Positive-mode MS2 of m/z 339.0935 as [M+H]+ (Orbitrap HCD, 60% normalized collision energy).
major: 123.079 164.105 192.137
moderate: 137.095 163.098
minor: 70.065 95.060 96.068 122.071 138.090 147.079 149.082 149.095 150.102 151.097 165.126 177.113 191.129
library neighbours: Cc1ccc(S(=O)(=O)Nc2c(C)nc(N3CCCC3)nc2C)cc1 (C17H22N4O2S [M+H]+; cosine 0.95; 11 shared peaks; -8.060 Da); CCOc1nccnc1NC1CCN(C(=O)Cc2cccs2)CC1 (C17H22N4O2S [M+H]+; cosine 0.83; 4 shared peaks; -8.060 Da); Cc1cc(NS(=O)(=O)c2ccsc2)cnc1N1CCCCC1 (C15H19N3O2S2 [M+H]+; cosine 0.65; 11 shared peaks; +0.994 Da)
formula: C14H18N4O2S2
fragments: 192.137 C10H16N4+, 164.105 C8H12N4+, 123.079 C6H9N3+
rdbe: 8
smiles: Cc1nc(N2CCCC2)nc(C)c1NS(=O)(=O)c1cccs1
